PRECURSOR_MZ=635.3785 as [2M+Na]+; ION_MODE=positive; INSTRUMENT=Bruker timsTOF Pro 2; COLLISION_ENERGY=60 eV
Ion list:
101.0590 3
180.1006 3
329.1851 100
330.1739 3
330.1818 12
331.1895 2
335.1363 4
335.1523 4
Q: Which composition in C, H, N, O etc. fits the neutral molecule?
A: C17H26N2O3
Q: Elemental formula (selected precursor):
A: C34H52N4NaO6+
Q: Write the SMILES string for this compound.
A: O=C(CC1CCCC1)NCC(=O)N1CC2CC3CC2C1C3O
